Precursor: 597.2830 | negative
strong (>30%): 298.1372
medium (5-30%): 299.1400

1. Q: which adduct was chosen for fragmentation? [2M-H]-
2. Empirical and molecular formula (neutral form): C14H19F2N3O2
3. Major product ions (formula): 298.1372 C14H18F2N3O2-
4. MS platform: Bruker timsTOF Pro 2
5. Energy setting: 40 eV
6. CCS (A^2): 238.0
